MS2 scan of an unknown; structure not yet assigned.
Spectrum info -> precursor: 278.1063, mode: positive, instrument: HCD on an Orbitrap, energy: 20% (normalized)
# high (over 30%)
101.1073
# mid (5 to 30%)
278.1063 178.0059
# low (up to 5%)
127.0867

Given [M+H]+, one obtains M = 278.1063 - 1.0073 = 277.0990 Da.
13 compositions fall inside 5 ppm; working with C14H16ClN3O (+3.0 ppm; RDBE 8).
Identify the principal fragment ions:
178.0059 C9H5ClNO+, loss of C5H12N2
127.0867 C6H11N2O+, loss of C8H6ClN
101.1073 C5H13N2+, loss of C9H4ClNO
Assign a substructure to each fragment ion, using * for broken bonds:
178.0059 *C(=O)c1cc2cc(Cl)ccc2[nH]1
127.0867 *C(=O)N1CCN(C)CC1
101.1073 *N1CCN(C)CC1
Best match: CN1CCN(C(=O)c2cc3cc(Cl)ccc3[nH]2)CC1 [C14H16ClN3O]
